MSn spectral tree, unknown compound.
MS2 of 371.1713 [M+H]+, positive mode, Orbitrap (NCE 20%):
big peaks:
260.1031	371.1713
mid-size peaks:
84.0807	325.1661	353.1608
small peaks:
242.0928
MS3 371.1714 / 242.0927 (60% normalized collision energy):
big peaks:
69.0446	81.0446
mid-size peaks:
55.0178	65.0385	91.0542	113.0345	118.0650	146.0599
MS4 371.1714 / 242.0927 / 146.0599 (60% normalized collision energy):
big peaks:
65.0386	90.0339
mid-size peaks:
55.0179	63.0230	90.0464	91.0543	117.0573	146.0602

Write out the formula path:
C19H23N4O4+, minus C6H11NO2 gives C13H12N3O2+, minus C4H4N2O gives C9H8NO+
Question: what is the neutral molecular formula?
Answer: C19H22N4O4
Question: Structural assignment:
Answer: O=C(CCn1ccnc1)Nc1cccc(C(=O)N2CCCCC2C(=O)O)c1
